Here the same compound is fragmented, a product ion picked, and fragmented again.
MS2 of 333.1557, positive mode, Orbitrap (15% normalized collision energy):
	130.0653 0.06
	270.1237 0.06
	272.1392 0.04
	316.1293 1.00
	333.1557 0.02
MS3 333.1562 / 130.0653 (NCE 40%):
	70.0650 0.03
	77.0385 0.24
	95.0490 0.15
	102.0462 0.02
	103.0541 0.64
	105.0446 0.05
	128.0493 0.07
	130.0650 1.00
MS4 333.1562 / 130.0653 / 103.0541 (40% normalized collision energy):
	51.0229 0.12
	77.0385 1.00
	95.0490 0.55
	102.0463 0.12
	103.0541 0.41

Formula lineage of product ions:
C16H21N4O4+, minus C7H13N3O4 gives C9H8N+, minus CHN gives C8H7+
adduct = [M+H]+
formula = C16H20N4O4
smiles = NC(=O)NCCCC(NC(=O)Cn1ccc2ccccc21)C(=O)O
name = EiM08-11096
